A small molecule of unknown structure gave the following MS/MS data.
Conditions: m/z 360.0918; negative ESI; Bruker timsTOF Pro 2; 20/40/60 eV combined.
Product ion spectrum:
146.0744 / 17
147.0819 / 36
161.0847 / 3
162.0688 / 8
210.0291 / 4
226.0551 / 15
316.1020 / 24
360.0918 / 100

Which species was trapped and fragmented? [M-H]-. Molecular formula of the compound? C18H19NO5S. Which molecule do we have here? 4-[(2,2-dimethyl-2,3-dihydro-1-benzofuran-5-sulfonamido)methyl]benzoic acid. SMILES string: CC1(C)Cc2cc(S(=O)(=O)NCc3ccc(C(=O)O)cc3)ccc2O1.
